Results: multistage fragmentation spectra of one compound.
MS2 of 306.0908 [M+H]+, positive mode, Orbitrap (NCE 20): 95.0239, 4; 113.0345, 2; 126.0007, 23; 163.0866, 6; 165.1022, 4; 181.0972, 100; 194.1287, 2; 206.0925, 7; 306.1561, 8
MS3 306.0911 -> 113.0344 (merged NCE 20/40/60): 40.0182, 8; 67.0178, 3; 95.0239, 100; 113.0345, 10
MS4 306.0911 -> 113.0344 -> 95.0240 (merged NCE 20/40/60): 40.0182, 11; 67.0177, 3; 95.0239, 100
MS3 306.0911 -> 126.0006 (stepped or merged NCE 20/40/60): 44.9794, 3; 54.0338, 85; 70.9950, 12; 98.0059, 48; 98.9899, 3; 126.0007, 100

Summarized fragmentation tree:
C14H16N3O3S+ -(C9H12N2O2)-> C5H4NOS+
formula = C14H15N3O3S
smiles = O=C(Nc1cc(C(=O)O)cs1)c1ccn(C2CCCC2)n1
